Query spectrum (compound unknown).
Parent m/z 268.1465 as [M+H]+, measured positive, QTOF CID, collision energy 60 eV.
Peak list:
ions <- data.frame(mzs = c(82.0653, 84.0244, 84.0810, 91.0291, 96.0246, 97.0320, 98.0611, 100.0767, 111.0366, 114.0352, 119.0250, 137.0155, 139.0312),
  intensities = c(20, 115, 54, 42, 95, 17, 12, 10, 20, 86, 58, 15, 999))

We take [M+H]+, so the intact neutral weighs 268.1465 - 1.0073 = 267.1392 Da.
Considering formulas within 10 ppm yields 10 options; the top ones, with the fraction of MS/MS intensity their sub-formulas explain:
C10H19F2N3O3 -0.8 ppm, 77%
C15H22ClNO +0.9 ppm, 78%
C14H22NO2P +1.5 ppm, 80%
C13H18FN3O2 +3.4 ppm, 100%
C13H21N3OS -4.9 ppm, 86%
m/z 111.0366 unexplained by C13H21N3OS; explained by C13H18FN3O2 as C5H4FN2+.
Best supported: C13H18FN3O2, mass error +3.4 ppm, RDBE 6.
Working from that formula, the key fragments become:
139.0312 C6H4FN2O+, loss of C7H15NO
96.0246 C5H3FN+, loss of C8H16N2O2
91.0291 C5H3N2+, loss of C8H16FNO2
84.0810 C5H10N+, loss of C8H9FN2O2
Interpreted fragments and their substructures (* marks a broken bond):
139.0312 *C(=O)Nc1ccncc1F
96.0246 *c1ccncc1F
91.0291 *Nc1ccncc1*
84.0810 *CC1CCN(*)C1
The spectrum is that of 3-(ethoxymethyl)-N-(3-fluoropyridin-4-yl)pyrrolidine-1-carboxamide, C13H18FN3O2, SMILES C(OCC)C1CCN(C(=O)Nc2ccncc2F)C1.
